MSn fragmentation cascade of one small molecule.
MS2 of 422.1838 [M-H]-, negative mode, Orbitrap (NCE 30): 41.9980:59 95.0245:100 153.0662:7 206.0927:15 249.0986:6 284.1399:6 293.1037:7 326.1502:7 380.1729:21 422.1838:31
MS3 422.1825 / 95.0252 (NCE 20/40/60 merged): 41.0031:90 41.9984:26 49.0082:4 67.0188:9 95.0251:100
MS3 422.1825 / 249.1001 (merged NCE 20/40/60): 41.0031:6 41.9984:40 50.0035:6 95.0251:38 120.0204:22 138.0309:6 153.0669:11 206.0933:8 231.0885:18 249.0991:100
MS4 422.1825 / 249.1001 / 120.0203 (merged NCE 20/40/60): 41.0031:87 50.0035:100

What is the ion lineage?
C22H24N5O4-, minus C18H21N3O3 gives C4H3N2O-
C22H24N5O4-, minus C11H11NO gives C11H13N4O3-, minus C6H11NO2 gives C5H2N3O-
FORMULA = C22H25N5O4
SMILES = CC(=O)N1CCC(NC(=O)C2CCCCN2C(=O)c2ccc(=O)[nH]n2)c2ccccc21
